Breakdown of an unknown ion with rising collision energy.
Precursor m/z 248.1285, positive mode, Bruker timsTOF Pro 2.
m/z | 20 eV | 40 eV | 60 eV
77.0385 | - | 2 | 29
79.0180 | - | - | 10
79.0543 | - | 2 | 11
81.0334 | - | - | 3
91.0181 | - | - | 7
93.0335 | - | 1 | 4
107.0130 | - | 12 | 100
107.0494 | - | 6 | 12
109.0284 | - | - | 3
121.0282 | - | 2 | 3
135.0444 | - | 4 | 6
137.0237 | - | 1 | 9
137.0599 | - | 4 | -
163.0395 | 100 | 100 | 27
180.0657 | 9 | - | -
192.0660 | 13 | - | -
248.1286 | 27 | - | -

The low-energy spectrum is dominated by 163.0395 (C9H7O3+), the high-energy spectrum by 107.0130 (C6H3O2+).
Adduct	[M+H]+
Formula	C14H17NO3
Smiles	C1CC(C)(C)N1C(=O)c1cccc2c1OCCO2
Name	1-(2,3-dihydro-1,4-benzodioxine-5-carbonyl)-2,2-dimethylazetidine
